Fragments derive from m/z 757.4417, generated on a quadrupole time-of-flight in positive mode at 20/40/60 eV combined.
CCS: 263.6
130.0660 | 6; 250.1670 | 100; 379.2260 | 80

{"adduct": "[2M+H]+", "neutral_mass": "378.2168", "formula": "C21H26N6O", "fragments": "379.2260 C21H27N6O+, 250.1670 C12H20N5O+, 130.0660 C9H8N+", "smiles": "c12cccc(CNC3CCN(c4nc(C(=O)NC)nc(C)c4C)C3)c1[nH]cc2", "name": "4-[(3R)-3-{[(1H-indol-7-yl)methyl]amino}pyrrolidin-1-yl]-N,5,6-trimethylpyrimidine-2-carboxamide"}
